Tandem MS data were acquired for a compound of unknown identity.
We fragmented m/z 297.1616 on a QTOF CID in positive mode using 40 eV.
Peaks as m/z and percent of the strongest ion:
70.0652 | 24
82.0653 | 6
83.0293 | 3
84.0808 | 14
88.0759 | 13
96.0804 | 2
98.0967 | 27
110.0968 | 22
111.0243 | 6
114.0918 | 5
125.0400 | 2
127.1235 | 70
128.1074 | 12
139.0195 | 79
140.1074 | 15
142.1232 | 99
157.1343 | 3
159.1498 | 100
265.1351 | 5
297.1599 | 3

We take [M+H]+, so the intact neutral weighs 297.1616 - 1.0073 = 296.1543 Da.
Formula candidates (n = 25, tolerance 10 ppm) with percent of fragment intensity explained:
C12H22F2N2O4 -1.5 ppm, 81%
C15H21FN2O3 +2.4 ppm, 100%
C10H22ClFN6O +5.3 ppm, 82%
C9H22FN6O2P +5.9 ppm, 82%
C18H20N2O2 +6.2 ppm, 82%
Annotation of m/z 83.0293 as C5H4F+ requires C15H21FN2O3; C18H20N2O2 cannot supply it.
We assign C15H21FN2O3, which fits the MS/MS peaks best (+2.4 ppm; RDBE = 6).
Top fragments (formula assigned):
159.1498 C8H19N2O+, loss of C7H3FO2
142.1232 C8H16NO+, loss of C7H6FNO2
140.1074 C8H14NO+, loss of C7H8FNO2
139.0195 C7H4FO2+, loss of C8H18N2O
127.1235 C7H15N2+, loss of C8H7FO3
110.0968 C7H12N+, loss of C8H10FNO3
98.0967 C6H12N+, loss of C9H10FNO3
84.0808 C5H10N+, loss of C10H12FNO3
70.0652 C4H8N+, loss of C11H14FNO3; pyrrolinium (proline/pyrrolidine immonium)
Annotated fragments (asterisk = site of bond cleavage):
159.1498 *NCC1CCN(CCOC)C1
142.1232 *CC1CCN(CCOC)C1
140.1074 *CC1CCN(CCOC)C1
139.0195 *C(=O)c1cc(F)ccc1O
The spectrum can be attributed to 5-fluoro-2-hydroxy-N-{[1-(2-methoxyethyl)pyrrolidin-3-yl]methyl}benzamide, C15H21FN2O3, COCCN1CCC(CNC(=O)c2cc(F)ccc2O)C1.
